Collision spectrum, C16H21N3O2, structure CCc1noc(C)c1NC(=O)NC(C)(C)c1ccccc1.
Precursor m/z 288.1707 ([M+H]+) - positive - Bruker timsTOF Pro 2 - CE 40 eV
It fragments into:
72.045:8 / 79.055:3 "C6H7+" / 91.055:100 / 110.060:9 "C6H8NO+" / 119.086:84 "C9H11+"
